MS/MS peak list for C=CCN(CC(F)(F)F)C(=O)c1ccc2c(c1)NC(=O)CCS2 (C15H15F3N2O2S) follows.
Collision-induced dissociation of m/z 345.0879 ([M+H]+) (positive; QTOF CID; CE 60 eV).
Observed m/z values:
| m/z | rel. int. | ion |
|---|---|---|
| 152.0168 | 39 | C7H6NOS+ |
| 151.0211 | 49 | C8H7OS+ |
| 150.0307 | 70 |  |
| 146.0535 | 52 |  |
| 141.0702 | 38 |  |
| 136.0217 | 69 | C7H6NS+ |
| 131.0725 | 35 | C9H9N+ |
| 130.0651 | 35 | C9H8N+ |
| 124.0214 | 67 | C6H6NS+ |
| 122.0060 | 100 | C6H4NS+ |
| 117.0576 | 44 | C8H7N+ |
CCS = 177.0
